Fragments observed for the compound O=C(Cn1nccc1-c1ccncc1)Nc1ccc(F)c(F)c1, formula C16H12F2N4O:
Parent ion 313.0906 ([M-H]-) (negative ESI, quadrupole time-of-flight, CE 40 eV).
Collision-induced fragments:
{"mz": [156.057, 144.057, 128.032, 154.012, 155.049, 184.052, 158.072, 129.046, 78.035, 117.046, 128.050, 134.005], "i": [100, 56, 26, 24, 14, 13, 11, 9, 8, 5, 4, 4], "annotation": ["C9H6N3-", "C8H6N3-", "C6H4F2N-", "C7H2F2NO-", "", "C10H6N3O-", "C9H8N3-", "C8H5N2-", "", "", "", "C7HFNO-"]}
CCS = 174.5
